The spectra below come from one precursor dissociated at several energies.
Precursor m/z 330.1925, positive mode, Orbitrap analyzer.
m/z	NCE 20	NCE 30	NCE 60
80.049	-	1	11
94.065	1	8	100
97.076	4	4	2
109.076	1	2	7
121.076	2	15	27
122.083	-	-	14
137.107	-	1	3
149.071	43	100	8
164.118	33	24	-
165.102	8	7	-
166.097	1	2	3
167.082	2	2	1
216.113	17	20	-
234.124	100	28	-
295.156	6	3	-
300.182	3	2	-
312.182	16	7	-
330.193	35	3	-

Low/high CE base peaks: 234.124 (C12H16N3O2+) / 94.065 (C6H8N+).
Q: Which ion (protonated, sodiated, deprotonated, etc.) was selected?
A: [M+H]+
Q: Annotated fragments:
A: 312.182 C17H22N5O+, 234.124 C12H16N3O2+, 216.113 C12H14N3O+, 164.118 C9H14N3+, 149.071 C8H9N2O+, 122.083 C7H10N2+, 121.076 C7H9N2+, 94.065 C6H8N+
Q: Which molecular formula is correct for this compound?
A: C17H23N5O2
Q: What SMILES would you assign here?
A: Cc1c(C2OCCC2NC(=O)c2ccnc(N(C)C)c2)cnn1C
